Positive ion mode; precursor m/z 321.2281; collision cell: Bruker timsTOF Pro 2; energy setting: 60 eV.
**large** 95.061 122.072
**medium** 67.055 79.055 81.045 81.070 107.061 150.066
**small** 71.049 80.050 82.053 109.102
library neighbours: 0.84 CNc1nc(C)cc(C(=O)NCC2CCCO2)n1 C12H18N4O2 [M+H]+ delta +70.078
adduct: [M+H]+
candidate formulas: C17H36OS2 (+0.2 ppm), C17H28N4O2 (-1.3 ppm), C10H25FN10O (+3.6 ppm), C14H29FN4O3 (-4.8 ppm), C15H27F3N4 (+6.4 ppm); 12 CHNOPSFCl formulas within 10 ppm
formula: C17H28N4O2
fragments: 150.066 C7H8N3O+, 122.072 C6H8N3+, 107.061 C6H7N2+, 95.061 C5H7N2+, 81.045 C4H5N2+
smiles: CCC1(CC)C(OC)CC1N(C)C(=O)NCc1ccnc(C)n1
name: 3-(2,2-diethyl-3-methoxycyclobutyl)-3-methyl-1-[(2-methylpyrimidin-4-yl)methyl]urea
